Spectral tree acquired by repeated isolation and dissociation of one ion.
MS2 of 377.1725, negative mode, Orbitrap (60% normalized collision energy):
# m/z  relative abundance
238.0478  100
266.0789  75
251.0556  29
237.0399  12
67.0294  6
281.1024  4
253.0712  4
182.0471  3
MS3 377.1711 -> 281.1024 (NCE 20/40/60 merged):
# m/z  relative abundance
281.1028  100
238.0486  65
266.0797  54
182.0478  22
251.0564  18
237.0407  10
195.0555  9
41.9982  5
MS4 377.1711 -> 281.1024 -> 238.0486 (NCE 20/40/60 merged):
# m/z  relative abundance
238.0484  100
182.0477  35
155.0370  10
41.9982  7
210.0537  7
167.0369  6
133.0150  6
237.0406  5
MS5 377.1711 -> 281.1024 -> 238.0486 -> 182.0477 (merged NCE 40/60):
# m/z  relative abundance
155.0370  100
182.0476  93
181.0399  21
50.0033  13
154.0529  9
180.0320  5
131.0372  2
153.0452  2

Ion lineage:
C20H21N6O2- -(C5H8N2)-> C15H13N4O2- -(C3H7)-> C12H6N4O2- -(CN2O)-> C11H6N2O-
adduct	[M-H]-
formula	C20H22N6O2
smiles	CCn1nccc1C(=O)Nc1cc(-c2cc3c(OC)cccc3n2CC)[nH]n1
